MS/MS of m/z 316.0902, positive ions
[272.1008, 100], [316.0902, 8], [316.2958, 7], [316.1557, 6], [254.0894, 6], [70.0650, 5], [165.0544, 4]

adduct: [M+Na]+
formula: C13H15N3O5
neutral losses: CO2 (carbon dioxide) to 272.1008
smiles: CC(NC(=O)CC(=O)O)C(=O)Nc1ccccc1C(N)=O
name: 3-[[1-(2-carbamoylanilino)-1-oxopropan-2-yl]amino]-3-oxopropanoic acid
reported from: Penicillium chrysogenum
instrument: Orbitrap ID-X
collision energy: NCE 20/30/60 merged
